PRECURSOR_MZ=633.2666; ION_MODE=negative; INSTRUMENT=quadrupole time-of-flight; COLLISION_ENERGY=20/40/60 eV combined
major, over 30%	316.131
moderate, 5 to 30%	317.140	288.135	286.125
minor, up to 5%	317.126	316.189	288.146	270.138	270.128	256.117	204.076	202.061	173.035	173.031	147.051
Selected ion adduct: [2M-H]-
What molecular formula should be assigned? C16H19N3O4
Peak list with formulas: 316.131 C16H18N3O4-; 288.135 C15H18N3O3-; 204.076 C10H10N3O2-; 173.035 C9H5N2O2-
Canonical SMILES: O=C(CN1CCCCC(O)C1=O)Nc1ccc2c(c1)CC(=O)N2
